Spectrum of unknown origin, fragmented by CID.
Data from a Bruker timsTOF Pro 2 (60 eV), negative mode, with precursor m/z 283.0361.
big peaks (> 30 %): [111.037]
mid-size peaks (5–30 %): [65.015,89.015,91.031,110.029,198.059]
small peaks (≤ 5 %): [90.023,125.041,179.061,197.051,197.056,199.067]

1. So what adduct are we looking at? [M-H]-
2. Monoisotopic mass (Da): 284.0431
3. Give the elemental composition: C12H10F2N2O2S
4. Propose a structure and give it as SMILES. Cc1cc(F)cc(S(=O)(=O)Nc2ccncc2F)c1
